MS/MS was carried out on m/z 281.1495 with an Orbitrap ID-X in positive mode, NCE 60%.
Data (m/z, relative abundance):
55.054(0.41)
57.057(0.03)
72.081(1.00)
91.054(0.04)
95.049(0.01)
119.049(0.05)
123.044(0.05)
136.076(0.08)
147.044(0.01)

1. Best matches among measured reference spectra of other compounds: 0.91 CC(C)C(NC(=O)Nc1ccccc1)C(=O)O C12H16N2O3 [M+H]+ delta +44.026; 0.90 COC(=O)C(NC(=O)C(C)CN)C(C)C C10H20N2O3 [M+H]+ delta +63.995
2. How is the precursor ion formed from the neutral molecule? [M+H]+
3. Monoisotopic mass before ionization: 280.1423
4. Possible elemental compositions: C14H20N2O4 (-0.3 ppm), C9H21ClN6O2 (+2.8 ppm), C8H21N6O3P (+3.4 ppm), C15H21FN2S (+4.6 ppm); 8 CHNOPSFCl formulas within 5 ppm
5. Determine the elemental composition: C14H20N2O4
6. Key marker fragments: 136.076 = tyrosine immonium, 91.054 = benzyl/tropylium, 72.081 = valine immonium
7. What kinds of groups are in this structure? carboxylic acid; amide; phenol; primary amine; benzene ring
8. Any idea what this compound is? Val-Tyr
9. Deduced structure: CC(C)C(N)C(=O)NC(Cc1ccc(O)cc1)C(=O)O
